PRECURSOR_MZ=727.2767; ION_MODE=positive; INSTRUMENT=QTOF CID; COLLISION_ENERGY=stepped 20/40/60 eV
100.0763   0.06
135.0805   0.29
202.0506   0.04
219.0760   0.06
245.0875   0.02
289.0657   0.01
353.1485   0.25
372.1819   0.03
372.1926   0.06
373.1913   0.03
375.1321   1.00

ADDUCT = [2M+Na]+
NEUTRAL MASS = 352.1423
FORMULA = C20H20N2O4
SMILES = COc1ccccc1C(C)NC(=O)c1cccc(N2C(=O)CCC2=O)c1
NAME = 3-(2,5-dioxopyrrolidin-1-yl)-N-[1-(2-methoxyphenyl)ethyl]benzamide
